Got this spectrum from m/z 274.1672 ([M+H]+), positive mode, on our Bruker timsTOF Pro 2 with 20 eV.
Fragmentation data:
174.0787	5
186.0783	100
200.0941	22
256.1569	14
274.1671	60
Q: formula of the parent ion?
C14H20N5O+
Product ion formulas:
256.1569 C14H18N5+; 200.0941 C10H10N5+; 186.0783 C9H8N5+
Losses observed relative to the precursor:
H2O (water) to 256.1569
What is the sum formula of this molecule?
C14H19N5O
Structural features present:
alcohol, pyrimidine
Which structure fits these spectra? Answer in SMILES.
CC(C)(C)C(O)CNc1nccc(-c2cnccn2)n1
